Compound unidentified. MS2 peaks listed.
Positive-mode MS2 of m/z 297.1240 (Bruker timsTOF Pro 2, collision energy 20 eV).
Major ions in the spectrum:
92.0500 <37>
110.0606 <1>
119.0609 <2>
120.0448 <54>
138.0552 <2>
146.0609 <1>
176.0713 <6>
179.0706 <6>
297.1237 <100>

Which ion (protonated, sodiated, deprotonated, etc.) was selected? [M+H]+. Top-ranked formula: C17H16N2O3. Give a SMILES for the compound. COC(=O)c1ccc2c(c1)CN(C(=O)c1ccc(C)cn1)C2.
